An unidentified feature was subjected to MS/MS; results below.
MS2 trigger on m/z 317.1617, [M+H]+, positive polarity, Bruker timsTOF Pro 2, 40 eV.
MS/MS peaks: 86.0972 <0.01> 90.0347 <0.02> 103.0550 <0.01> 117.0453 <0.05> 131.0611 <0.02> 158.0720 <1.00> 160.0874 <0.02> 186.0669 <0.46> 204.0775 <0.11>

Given [M+H]+, one obtains M = 317.1617 - 1.0073 = 316.1544 Da.
At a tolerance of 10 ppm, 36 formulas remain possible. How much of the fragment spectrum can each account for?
C13H21FN4O4 -0.8 ppm, 99%
C14H25N2O4P -2.4 ppm, 95%
C16H20N4O3 +2.8 ppm, 100%
C9H17FN10O2 +7.7 ppm, 100%
Fragment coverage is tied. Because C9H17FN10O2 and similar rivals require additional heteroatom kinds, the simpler C16H20N4O3 is chosen (+2.8 ppm; RDBE 9).
Candidate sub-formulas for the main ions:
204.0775 C10H10N3O2+, loss of C6H11NO
186.0669 C10H8N3O+, loss of C6H13NO2
158.0720 C9H8N3+, loss of C7H13NO3
Record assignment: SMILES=Cc1nc(-c2cccc(C(=O)OC(C)C(=O)NC(C)C)c2)n[nH]1; formula=C16H20N4O3
Stereochemistry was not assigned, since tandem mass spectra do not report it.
